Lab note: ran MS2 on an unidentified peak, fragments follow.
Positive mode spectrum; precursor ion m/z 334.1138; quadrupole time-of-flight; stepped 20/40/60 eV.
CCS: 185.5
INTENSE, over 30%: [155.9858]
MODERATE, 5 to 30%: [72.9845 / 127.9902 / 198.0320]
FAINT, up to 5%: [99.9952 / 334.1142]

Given [M+H]+, one obtains M = 334.1138 - 1.0073 = 333.1065 Da.
Q: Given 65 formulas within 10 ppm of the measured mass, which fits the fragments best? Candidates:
C9H16ClN9O3 +0.2 ppm, 100%
C14H18ClF2N3O2 +2.9 ppm, 100%
C10H16F5N5S +5.6 ppm, 100%
No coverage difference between C14H18ClF2N3O2 and C9H16ClN9O3 was observed; formula = C14H18ClF2N3O2 (+2.9 ppm, RDBE 6).
Diagnostic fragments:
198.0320 C9H9ClNO2+, loss of C5H10F2N2
155.9858 C6H3ClNO2+, loss of C8H16F2N2
127.9902 C5H3ClNO+, loss of C9H16F2N2O
99.9952 C4H3ClN+, loss of C10H16F2N2O2
Annotated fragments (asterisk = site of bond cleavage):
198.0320 *C(=O)c1cnc(OC(C)C)c(Cl)c1
155.9858 *Oc1ncc(C(*)=O)cc1Cl
127.9902 *Oc1ncc(*)cc1Cl
Pretty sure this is 1-[5-chloro-6-(propan-2-yloxy)pyridine-3-carbonyl]-2-(difluoromethyl)piperazine, C14H18ClF2N3O2, SMILES CC(C)Oc1ncc(C(=O)N2CCNCC2C(F)F)cc1Cl.
Stereo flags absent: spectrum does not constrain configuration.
